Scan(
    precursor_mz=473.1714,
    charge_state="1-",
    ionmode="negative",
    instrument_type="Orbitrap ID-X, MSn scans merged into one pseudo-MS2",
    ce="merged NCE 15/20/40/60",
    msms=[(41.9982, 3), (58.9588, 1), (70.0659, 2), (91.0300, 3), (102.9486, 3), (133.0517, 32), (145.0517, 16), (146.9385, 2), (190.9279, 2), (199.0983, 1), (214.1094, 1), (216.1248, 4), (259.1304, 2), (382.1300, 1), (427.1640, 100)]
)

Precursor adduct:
[M+HCOO]-
From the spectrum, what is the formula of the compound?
C21H25ClN6O2
Major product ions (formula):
427.1640 C21H24ClN6O2-; 145.0517 C7H5N4-; 133.0517 C6H5N4-
Key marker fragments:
41.9982 = cyanate
Based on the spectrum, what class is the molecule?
Amino acids, peptides, and analogues
What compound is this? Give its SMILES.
NC1(C(=O)NC(CCO)c2ccc(Cl)cc2)CCN(c2ncnc3[nH]ccc23)CC1
What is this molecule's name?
capivasertib
